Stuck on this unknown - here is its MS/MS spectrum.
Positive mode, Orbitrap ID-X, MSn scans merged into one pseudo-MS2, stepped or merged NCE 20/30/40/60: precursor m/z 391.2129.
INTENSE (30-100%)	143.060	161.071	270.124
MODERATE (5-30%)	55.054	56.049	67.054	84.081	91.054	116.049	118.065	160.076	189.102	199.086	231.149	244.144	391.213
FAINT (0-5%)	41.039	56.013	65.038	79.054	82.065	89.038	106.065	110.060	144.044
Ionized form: [M+H]+
What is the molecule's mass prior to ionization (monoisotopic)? 390.2056
Identify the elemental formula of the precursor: C23H27N4O2+
Annotate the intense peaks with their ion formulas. 270.124 C15H16N3O2+, 199.086 C12H11N2O+, 161.071 C9H9N2O+, 160.076 C10H10NO+, 143.060 C9H7N2+, 84.081 C5H10N+, 67.054 C5H7+, 56.049 C3H6N+
Write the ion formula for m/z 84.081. C5H10N+
Diagnostic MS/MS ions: 84.081 = tetrahydropyridinium (piperidine type)
Which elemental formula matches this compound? C23H26N4O2
What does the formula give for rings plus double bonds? 13
Name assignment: N-(3,5-DIMETHYLPHENYL)-4-(6-METHYL-4-OXO-3,4-DIHYDROQUINAZOLIN-3-YL)PIPERIDINE-1-CARBOXAMIDE
Predicted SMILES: Cc1cc(C)cc(NC(=O)N2CCC(n3cnc4ccc(C)cc4c3=O)CC2)c1
